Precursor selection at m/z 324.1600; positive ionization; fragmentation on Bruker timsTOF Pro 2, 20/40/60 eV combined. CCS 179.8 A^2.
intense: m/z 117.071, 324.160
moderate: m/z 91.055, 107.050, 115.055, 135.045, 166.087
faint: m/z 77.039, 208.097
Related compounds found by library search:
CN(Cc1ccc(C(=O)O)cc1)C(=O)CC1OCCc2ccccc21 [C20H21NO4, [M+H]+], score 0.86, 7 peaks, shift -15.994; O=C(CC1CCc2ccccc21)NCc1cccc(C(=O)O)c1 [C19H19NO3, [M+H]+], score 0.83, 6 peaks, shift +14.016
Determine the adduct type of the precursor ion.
[M+H]+
Which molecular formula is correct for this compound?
C20H21NO3
What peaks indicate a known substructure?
91.055 = benzyl/tropylium; 77.039 = phenyl
Q: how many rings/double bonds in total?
11
SMILES:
OC(=O)c1ccc(CN(C)C(=O)CC2CCc3ccccc32)cc1
